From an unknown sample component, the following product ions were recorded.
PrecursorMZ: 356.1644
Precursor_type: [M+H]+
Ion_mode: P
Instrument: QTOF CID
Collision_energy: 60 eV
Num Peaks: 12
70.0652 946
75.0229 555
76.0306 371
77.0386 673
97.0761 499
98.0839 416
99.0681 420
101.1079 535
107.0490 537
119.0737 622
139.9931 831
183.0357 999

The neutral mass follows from [M+H]+ as 356.1644 - 1.0073 = 355.1571 Da.
Tolerance 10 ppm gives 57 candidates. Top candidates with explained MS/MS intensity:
C14H19F2N7O2 +0.8 ppm, 75%
C16H25N3O4S +1.5 ppm, 100%
C12H24F2N5O3P -3.8 ppm, 79%
C17H18FN7O +4.0 ppm, 89%
C10H26N7O3PS +4.4 ppm, 93%
Formula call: C16H25N3O4S | +1.5 ppm | RDBE 6
Product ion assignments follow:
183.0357 C8H9NO2S+, loss of C8H17N2O2
119.0737 C8H9N+, loss of C8H17N2O4S
77.0386 C6H5+, loss of C10H21N3O4S; phenyl
75.0229 C6H3+, loss of C10H23N3O4S
70.0652 C4H8N+, loss of C12H18N2O4S
The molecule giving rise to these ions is c1cc(OCC(=O)N2CCN(C)CC2)ccc1S(=O)(=O)NC(C)C (C16H25N3O4S).
